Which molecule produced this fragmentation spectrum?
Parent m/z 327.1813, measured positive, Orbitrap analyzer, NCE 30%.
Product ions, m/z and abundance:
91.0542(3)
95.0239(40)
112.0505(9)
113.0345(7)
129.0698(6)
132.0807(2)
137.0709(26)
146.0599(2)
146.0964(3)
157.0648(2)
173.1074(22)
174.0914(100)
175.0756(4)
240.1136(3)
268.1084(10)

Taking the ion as [M+H]+, the neutral mass is 327.1813 - 1.0073 = 326.1740 Da.
The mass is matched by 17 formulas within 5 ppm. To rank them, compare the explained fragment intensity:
C18H22N4O2 -0.8 ppm, 100%
C15H23FN4O3 -4.3 ppm, 94%
C11H19FN10O +4.0 ppm, 90%
C9H24FN8O2P -1.1 ppm, 70%
Of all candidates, C18H22N4O2 explains the product ions best (-0.8 ppm, RDBE 10).
Fragment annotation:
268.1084 C15H14N3O2+, loss of C3H9N
240.1136 C14H14N3O+, loss of C4H9NO
174.0914 C11H12NO+, loss of C7H11N3O
173.1074 C11H13N2+, loss of C7H10N2O2
146.0964 C10H12N+, loss of C8H11N3O2
137.0709 C7H9N2O+, loss of C11H14N2O
129.0698 C10H9+, loss of C8H14N4O2
112.0505 C4H6N3O+, loss of C14H17NO
95.0239 C4H3N2O+, loss of C14H20N2O
Substructure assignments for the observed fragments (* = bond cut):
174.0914 *C1CCC(=O)NC1c1ccccc1
137.0709 *C(=O)c1ccnn1C(C)C
112.0505 *NC(=O)c1ccnn1*
95.0239 *C(=O)c1ccnn1*
Solution: rac-N-[(2R,3S)-6-oxo-2-phenylpiperidin-3-yl]-1-(propan-2-yl)-1H-pyrazole-5-carboxamide (C18H22N4O2), SMILES CC(C)n1nccc1C(=O)NC1CCC(=O)NC1c1ccccc1.
